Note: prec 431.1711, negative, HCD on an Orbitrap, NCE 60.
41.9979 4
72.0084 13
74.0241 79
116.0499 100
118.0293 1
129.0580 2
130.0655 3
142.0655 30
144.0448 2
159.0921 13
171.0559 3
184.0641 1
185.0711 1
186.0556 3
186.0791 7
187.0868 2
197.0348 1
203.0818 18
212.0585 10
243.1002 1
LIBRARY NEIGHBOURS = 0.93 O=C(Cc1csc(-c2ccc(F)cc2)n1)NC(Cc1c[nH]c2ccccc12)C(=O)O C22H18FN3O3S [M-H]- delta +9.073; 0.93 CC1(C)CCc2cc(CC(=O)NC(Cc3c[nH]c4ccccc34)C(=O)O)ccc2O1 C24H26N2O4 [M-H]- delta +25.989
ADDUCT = [M-H]-
CANDIDATE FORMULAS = C17H21FN10O3 (+0.4 ppm), C15H23F3N10S (+0.9 ppm), C24H24N4O4 (-3.2 ppm), C17H37O6PS2 (+3.4 ppm), C12H30ClN8O5P (+4.3 ppm); 85 CHNOPSFCl formulas within 5 ppm
FORMULA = C24H24N4O4
DIAGNOSTIC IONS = 74.0241 = glycinate; 41.9979 = cyanate
SMILES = O=C(O)C(Cc1c[nH]c2ccccc12)NC(=O)Cc1c(-c2ccc(OC)cc2)n[nH]c1C
